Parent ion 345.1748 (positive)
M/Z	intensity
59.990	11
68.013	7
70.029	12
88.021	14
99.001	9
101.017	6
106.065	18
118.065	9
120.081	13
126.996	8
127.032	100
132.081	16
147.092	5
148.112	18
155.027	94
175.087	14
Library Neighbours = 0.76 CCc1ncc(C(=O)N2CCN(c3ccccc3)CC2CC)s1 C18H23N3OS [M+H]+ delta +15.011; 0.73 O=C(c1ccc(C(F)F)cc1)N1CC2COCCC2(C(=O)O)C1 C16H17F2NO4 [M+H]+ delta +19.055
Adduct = [M+H]+
Neutral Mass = 344.1671
Candidate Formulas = C10H26ClFN8S (+0.4 ppm), C18H24N4OS (+1.3 ppm), C16H26FN2O3P (+3.0 ppm), C17H29ClN2OS (-4.0 ppm); 24 CHNOPSFCl formulas within 5 ppm
Formula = C18H24N4OS
Groups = amide, aniline nitrogen, benzene ring, piperazine, thiazole
Smiles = CCNc1ncc(C(=O)N2CCN(c3ccccc3)CC2CC)s1
Instrument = Orbitrap ID-X
Collision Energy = NCE 60
